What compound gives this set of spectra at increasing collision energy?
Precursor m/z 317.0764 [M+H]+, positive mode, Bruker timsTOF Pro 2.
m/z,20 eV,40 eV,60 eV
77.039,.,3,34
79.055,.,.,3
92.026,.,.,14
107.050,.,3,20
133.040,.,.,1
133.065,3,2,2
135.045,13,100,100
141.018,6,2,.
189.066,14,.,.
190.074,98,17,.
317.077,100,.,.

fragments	190.074 C10H10N2O2+; 189.066 C10H9N2O2+; 107.050 C7H7O+
formula	C16H13FN2O2S
smiles	COc1ccc(-c2nnc(CSc3ccc(F)cc3)o2)cc1
